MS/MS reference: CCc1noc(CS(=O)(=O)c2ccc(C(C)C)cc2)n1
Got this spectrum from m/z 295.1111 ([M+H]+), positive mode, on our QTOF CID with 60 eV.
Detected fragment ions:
77.039 22 C6H5+
79.055 9 C6H7+
91.054 100 C7H7+
103.054 15 C8H7+
104.062 29 C8H8+
112.063 8 C5H8N2O+
115.055 12
117.070 19 C9H9+
Collision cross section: 170.9
